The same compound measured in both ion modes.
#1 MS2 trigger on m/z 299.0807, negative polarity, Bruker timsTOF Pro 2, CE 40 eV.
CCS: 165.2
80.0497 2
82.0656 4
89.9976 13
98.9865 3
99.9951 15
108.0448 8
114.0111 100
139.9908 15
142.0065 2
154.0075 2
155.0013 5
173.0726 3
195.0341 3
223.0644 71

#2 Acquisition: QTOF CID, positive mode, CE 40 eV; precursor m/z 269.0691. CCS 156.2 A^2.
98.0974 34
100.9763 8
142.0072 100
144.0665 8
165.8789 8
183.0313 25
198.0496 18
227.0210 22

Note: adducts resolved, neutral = 300.0880 from 299.0807 as [M-H]-; 300.0880 from 269.0691 as [M+H-CH3OH]+.
{"formula": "C13H17ClN2O4", "fragments": "from the [M-H]- precursor, 223.0644 C11H12ClN2O-, 139.9908 C6H3ClNO-, 114.0111 C5H5ClN-, 99.9951 C4H3ClN-, 89.9976 C5NO-", "smiles": "COCC1(C(=O)O)CCCN1C(=O)c1cc(Cl)cn1C", "name": "1-(4-chloro-1-methyl-1H-pyrrole-2-carbonyl)-2-(methoxymethyl)pyrrolidine-2-carboxylic acid"}
